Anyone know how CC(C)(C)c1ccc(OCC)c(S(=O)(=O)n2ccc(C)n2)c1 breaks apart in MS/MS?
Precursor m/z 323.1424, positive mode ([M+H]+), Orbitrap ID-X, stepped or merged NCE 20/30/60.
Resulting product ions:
- 57.070 : 0.11
- 105.070 : 0.06
- 111.026 : 0.03
- 120.093 : 0.04
- 121.065 : 0.16
- 133.065 : 0.07
- 139.021 : 0.05
- 148.088 : 0.08
- 149.096 : 0.25
- 151.057 : 0.05
- 179.053 : 0.03
- 182.040 : 0.18
- 197.063 : 1.00
- 223.079 : 0.04
- 259.100 : 0.10
- 323.142 : 0.09
